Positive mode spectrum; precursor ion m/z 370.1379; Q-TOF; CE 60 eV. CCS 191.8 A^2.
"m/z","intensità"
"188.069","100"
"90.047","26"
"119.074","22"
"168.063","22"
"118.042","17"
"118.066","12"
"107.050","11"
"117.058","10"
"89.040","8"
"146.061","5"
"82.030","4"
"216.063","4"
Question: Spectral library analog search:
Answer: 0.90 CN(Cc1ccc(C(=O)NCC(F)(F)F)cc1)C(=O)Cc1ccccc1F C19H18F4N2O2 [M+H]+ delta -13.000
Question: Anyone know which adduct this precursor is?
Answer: [M+H]+
Question: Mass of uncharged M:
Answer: 369.1300
Question: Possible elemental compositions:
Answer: C12H24N3O8P (+1.4 ppm), C17H18F3N3O3 (+1.6 ppm), C11H20FN5O8 (+2.8 ppm), C17H21F2N3O2S (-4.4 ppm), C12H16F5N7O (-8.2 ppm); 93 CHNOPSFCl formulas within 10 ppm
Question: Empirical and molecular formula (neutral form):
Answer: C17H18F3N3O3
Question: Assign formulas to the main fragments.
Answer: 216.063 C10H9F3NO+; 188.069 C9H9F3N+; 146.061 C9H8NO+
Question: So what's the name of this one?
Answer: N,3,5-trimethyl-N-({4-[(2,2,2-trifluoroethyl)carbamoyl]phenyl}methyl)-1,2-oxazole-4-carboxamide
Question: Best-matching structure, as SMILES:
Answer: c1(C(=O)N(C)Cc2ccc(C(=O)NCC(F)(F)F)cc2)c(C)noc1C
